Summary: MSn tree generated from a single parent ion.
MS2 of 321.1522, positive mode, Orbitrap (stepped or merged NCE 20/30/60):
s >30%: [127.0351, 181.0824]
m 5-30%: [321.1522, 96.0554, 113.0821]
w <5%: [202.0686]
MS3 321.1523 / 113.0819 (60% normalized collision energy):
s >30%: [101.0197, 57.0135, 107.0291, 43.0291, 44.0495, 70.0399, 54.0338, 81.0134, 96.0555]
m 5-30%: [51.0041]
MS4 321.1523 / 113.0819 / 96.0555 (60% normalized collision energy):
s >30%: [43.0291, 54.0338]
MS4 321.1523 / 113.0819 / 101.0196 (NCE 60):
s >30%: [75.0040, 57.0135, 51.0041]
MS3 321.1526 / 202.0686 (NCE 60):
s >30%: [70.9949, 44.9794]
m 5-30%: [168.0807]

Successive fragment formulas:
C16H19F2N4O+, minus C12H10F2O gives C4H9N4+, minus H3N gives C4H6N3+
1. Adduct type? [M+H]+
2. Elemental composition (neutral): C16H18F2N4O
3. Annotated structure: c1(F)cc(F)ccc1C1(C(=O)NC(C)c2ncn[nH]2)CCCC1
